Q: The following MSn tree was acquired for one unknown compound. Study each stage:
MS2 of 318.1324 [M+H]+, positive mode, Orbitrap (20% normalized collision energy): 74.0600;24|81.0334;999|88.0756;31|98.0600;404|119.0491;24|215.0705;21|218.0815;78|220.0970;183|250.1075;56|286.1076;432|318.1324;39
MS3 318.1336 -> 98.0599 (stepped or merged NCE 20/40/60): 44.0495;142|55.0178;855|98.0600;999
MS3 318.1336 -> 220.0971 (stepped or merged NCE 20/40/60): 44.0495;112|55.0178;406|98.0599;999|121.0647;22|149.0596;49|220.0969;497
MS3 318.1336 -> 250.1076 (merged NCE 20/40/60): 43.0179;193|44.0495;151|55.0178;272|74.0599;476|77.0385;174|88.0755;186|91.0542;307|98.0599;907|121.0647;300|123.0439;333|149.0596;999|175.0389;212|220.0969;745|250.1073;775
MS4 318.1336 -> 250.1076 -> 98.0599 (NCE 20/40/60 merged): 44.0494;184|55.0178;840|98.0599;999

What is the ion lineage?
C17H20NO5+ -(C12H12O4)-> C5H8NO+
C17H20NO5+ -(C5H6O2)-> C12H14NO3+
C17H20NO5+ -(C4H4O)-> C13H16NO4+ -(C8H8O3)-> C5H8NO+
{"formula": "C17H19NO5", "smiles": "c1occc1CN(CCOC)C(=O)C1COc2ccccc2O1"}
